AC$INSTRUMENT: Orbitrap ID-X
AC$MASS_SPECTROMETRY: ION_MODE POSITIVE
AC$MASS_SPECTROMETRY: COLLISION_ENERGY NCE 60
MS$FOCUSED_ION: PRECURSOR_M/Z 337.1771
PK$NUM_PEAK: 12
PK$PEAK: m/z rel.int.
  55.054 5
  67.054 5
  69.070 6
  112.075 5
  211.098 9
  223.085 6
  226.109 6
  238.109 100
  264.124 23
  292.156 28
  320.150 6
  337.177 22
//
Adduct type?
[M+H]+
Which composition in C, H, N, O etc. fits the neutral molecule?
C18H20N6O
Q: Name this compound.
1-[1-(2-methylphenyl)-1H-pyrazolo[3,4-d]pyrimidin-4-yl]piperidine-4-carboxamide
Output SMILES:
c12ncnc(N3CCC(C(N)=O)CC3)c1cnn2-c1ccccc1C
